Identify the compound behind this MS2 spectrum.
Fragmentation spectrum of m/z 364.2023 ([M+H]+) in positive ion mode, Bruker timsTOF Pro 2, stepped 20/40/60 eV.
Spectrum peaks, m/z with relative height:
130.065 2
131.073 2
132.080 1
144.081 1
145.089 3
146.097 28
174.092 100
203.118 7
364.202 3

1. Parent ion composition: C22H26N3O2+
2. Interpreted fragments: 203.118 C12H15N2O+; 174.092 C11H12NO+; 146.097 C10H12N+
3. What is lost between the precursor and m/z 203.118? C10H11NO
4. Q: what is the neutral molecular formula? C22H25N3O2
5. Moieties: lactam, aniline nitrogen, benzene ring
6. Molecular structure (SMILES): CN1C(=O)CCc2cc(CNc3cccc(N4CCCCC4=O)c3)ccc21
